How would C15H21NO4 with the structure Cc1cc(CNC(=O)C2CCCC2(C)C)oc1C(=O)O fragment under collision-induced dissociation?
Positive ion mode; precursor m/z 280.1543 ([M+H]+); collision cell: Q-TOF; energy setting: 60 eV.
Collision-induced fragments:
- 93.034 [999] <C6H5O+>
- 83.050 [704] <C5H7O+>
- 111.044 [697] <C6H7O2+>
- 139.039 [457] <C7H7O3+>
- 65.039 [237] <C5H5+>
- 71.014 [113]
- 97.102 [95] <C7H13+>
- 82.066 [46] <C5H8N+>
- 92.050 [35] <C6H6N+>
- 69.071 [22] <C5H9+>
